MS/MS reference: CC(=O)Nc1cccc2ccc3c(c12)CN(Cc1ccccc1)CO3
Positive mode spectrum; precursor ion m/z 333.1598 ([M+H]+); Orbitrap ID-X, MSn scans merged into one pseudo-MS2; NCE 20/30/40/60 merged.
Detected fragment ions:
idx | ProductMz | I | annotation
:-: | :-: | :-: | :-:
1 | 55.0178 | 23 | C3H3O+
2 | 65.0385 | 34 | 
3 | 91.0541 | 100 | C7H7+
4 | 120.0806 | 49 | C8H10N+
5 | 154.0650 | 16 | C11H8N+
6 | 172.0757 | 94 | C11H10NO+
7 | 214.0864 | 34 | C13H12NO2+
8 | 333.1603 | 29 | C21H21N2O2+
